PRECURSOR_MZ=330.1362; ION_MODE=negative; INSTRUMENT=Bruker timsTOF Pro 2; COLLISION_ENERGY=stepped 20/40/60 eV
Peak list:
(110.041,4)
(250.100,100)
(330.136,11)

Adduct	[M-H]-
Candidate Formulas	C16H18FN5O2 (-2.9 ppm), C13H27F2NO2S2 (-5.0 ppm), C14H23FN3O3P (-7.9 ppm); 43 CHNOPSFCl formulas within 10 ppm
Formula	C16H18FN5O2
Smiles	O=C(NCc1cc[nH]n1)NC1CCCN(c2cccc(F)c2)C1=O
